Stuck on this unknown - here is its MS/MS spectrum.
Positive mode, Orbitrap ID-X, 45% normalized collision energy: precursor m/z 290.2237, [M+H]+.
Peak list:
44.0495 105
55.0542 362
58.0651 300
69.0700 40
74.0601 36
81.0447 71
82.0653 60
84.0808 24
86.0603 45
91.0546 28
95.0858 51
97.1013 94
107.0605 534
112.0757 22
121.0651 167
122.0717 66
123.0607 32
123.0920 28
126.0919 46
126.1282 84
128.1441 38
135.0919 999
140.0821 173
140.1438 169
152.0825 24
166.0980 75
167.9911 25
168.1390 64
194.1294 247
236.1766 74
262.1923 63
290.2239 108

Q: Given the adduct [M+H]+, what is the neutral mass? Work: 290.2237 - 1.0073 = 289.2164 Da.
Even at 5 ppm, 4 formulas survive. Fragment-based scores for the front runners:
C14H28FN3O2 -0.5 ppm, 37%
C15H32NO2P -2.2 ppm, 37%
C16H32ClNO -2.8 ppm, 31%
C17H27N3O +3.5 ppm, 98%
The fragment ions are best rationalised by C17H27N3O (delta +3.5 ppm, RDBE 6).
Given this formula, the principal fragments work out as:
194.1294 C10H16N3O+, loss of C7H12
140.1438 C9H18N+, loss of C8H10N2O
140.0821 C6H10N3O+, loss of C11H18
135.0919 C8H11N2+, loss of C9H17NO
121.0651 C8H9O+, loss of C9H19N3
107.0605 C6H7N2+, loss of C11H21NO
58.0651 C3H8N+, loss of C14H20N2O
55.0542 C4H7+, loss of C13H21N3O
44.0495 C2H6N+, loss of C15H22N2O
Pretty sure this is CN(CC1CCCCC1)C(=O)Cn1cc(C2CCC2)cn1 - formula checks out as C17H27N3O.
